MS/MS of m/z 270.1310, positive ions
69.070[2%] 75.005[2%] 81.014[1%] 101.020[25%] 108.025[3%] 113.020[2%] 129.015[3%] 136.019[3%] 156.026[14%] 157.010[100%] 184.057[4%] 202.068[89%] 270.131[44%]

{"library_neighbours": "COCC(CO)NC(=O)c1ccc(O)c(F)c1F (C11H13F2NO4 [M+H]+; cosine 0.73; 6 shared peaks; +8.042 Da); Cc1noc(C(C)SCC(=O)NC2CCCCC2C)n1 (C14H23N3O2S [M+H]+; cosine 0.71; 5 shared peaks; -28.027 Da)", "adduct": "[M+H]+", "formula": "C14H17F2NO2", "precursor_ion": "C14H18F2NO2+", "fragments": "202.068 C9H10F2NO2+; 184.057 C9H8F2NO+; 157.010 C7H3F2O2+; 156.026 C7H4F2NO+; 101.020 C5H3F2+", "rdbe": "6", "smiles": "CCN(C(=O)c1c(O)cc(F)cc1F)C1CCCC1", "instrument": "Bruker timsTOF Pro 2", "collision_energy": "20/40/60 eV combined", "ccs": "156.0"}
